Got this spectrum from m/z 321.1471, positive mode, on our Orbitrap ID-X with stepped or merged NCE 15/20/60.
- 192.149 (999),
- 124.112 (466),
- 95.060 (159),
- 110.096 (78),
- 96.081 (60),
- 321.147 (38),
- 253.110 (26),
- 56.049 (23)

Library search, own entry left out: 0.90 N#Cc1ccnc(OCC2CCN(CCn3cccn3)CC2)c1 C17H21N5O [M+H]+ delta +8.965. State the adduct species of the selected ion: [M+H]+. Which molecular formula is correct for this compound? C16H21ClN4O. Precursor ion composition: C16H22ClN4O+. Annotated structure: Clc1cnccc1OCC1CCN(CCn2cccn2)CC1.
